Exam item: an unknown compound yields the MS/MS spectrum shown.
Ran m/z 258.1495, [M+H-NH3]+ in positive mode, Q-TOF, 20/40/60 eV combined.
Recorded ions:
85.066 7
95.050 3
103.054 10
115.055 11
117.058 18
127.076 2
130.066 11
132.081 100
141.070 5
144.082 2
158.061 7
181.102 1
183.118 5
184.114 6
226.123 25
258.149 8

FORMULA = C16H22N2O2
SMILES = COC1(CC(=O)NC2Cc3ccccc3C2N)CCC1
